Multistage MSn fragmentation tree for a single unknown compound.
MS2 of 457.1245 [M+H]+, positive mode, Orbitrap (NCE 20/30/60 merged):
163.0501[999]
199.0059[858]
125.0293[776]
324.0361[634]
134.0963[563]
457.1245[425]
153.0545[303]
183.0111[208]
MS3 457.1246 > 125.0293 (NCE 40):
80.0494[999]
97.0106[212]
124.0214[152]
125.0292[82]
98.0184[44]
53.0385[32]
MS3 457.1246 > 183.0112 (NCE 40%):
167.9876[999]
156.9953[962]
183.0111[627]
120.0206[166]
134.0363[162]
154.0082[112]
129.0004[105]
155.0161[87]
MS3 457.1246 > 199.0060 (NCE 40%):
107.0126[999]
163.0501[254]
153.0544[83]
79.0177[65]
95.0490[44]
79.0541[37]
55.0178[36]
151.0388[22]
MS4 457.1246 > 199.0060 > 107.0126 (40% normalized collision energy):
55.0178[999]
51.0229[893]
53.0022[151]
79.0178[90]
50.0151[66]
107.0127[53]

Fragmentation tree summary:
C23H25N2O4S2+ -(C17H18NO4S)-> C6H7NS+
C23H25N2O4S2+ -(C15H18N2OS)-> C8H7O3S+
C23H25N2O4S2+ -(C15H18N2S)-> C8H7O4S+ -(C2H4O2S)-> C6H3O2+
1. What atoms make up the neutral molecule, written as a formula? C23H24N2O4S2
2. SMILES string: O=S(=O)(NCC(c1ccsc1)N1CCc2ccccc2C1)c1ccc2c(c1)OCCO2
